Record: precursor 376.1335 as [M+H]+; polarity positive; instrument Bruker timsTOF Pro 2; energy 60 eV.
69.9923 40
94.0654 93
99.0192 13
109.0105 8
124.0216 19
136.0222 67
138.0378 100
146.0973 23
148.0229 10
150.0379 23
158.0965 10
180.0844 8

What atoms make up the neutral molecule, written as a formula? C18H21N3O4S
Deduced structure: CC1CCN(C(=O)CN2C(=O)C(=O)N(C(C)C)C2=O)c2ccccc2S1
